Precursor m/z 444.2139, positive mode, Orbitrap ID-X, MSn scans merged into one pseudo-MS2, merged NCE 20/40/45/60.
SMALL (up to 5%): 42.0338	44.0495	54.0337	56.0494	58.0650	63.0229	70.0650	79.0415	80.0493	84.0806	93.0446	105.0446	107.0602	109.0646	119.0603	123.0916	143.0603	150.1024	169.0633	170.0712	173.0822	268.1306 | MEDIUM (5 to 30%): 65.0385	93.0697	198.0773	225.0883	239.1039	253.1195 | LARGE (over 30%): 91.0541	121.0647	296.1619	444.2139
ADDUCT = [M+H]+
FORMULA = C24H25N7O2
DIAGNOSTIC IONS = 91.0541 = benzyl/tropylium
GROUPS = amide; methoxy; benzene ring; pyridine
SMILES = COc1ccccc1CC(=O)N1CCCN(c2ccc3nnc(-c4cccnc4)n3n2)CC1
